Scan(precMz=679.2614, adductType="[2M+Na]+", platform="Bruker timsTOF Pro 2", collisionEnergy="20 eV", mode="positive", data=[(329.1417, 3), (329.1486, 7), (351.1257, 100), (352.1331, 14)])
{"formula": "C16H22ClFN2O2"}
